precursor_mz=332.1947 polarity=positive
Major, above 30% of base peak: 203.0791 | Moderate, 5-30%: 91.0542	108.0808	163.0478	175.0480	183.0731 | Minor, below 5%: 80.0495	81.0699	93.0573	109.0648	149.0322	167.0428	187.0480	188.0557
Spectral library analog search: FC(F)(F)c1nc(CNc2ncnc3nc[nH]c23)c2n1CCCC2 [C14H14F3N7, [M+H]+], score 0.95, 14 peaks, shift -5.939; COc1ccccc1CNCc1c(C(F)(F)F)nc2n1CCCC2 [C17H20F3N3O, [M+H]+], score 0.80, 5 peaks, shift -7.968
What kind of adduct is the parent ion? [M+H]+
Candidate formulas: C16H24F3N3O (+0.8 ppm), C14H21N9O (+1.6 ppm), C10H26FN5O6 (+2.1 ppm), C13H26ClN7O (-4.0 ppm), C15H29ClF3NO (-4.7 ppm); 12 CHNOPSFCl formulas within 5 ppm
Q: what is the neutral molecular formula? C16H24F3N3O
Elemental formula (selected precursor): C16H25F3N3O+
SMILES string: CC1(C)CC(NCc2nc(C(F)(F)F)n3c2CCCC3)CCO1
Instrument: Orbitrap ID-X
Collision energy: NCE 60
